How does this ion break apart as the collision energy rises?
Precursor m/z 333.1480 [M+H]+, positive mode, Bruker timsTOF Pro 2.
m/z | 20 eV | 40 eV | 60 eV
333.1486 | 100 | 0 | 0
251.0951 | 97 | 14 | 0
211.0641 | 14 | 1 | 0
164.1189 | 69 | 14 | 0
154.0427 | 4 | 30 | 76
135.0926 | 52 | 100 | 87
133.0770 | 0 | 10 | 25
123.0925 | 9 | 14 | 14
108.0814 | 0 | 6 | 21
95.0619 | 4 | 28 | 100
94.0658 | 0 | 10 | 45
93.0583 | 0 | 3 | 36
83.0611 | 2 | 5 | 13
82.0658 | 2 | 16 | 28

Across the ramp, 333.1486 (C17H22ClN4O+) is the base peak at the low end and 95.0619 (C5H7N2+) at the high end.
1. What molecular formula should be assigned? C17H21ClN4O
2. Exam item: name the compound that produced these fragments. N-(5-chloro-2-methylphenyl)-2-[2-(1-methyl-1H-pyrazol-5-yl)pyrrolidin-1-yl]acetamide
3. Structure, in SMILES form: Cc1ccc(Cl)cc1NC(=O)CN1CCCC1c1ccnn1C
